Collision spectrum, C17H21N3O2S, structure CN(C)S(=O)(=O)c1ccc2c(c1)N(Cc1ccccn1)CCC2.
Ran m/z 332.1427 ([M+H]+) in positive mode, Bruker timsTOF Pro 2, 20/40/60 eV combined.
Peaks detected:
130.066 23 C9H8N+
132.082 35 C9H10N+
133.089 16 C9H11N+
168.081 25
195.093 19
196.110 14
223.124 46 C15H15N2+
332.144 100 C17H22N3O2S+
CCS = 175.9
